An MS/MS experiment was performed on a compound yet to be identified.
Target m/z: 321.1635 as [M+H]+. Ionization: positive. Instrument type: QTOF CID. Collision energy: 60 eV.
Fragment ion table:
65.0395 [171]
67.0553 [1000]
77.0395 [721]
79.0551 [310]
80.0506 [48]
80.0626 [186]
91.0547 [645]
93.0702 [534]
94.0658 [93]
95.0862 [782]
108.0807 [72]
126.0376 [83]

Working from [M+H]+: M = 321.1635 - 1.0073 = 320.1562 Da.
34 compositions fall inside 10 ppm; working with C17H24N2O2S (+1.2 ppm; RDBE 7).
Here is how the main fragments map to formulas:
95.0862 C7H11+, loss of C10H14N2O2S
93.0702 C7H9+, loss of C10H16N2O2S
91.0547 C7H7+, loss of C10H18N2O2S
77.0395 C6H5+, loss of C11H20N2O2S
67.0553 C5H7+, loss of C12H18N2O2S
Putative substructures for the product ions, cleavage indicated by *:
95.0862 *C(C1CC1)C1CC1
93.0702 *C(C1CC1)C1CC1
Our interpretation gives N-(dicyclopropylmethyl)-2-{[(4,5,6,7-tetrahydro-1,2-benzoxazol-3-yl)methyl]sulfanyl}acetamide (C17H24N2O2S): O=C(CSCc1noc2c1CCCC2)NC(C1CC1)C1CC1
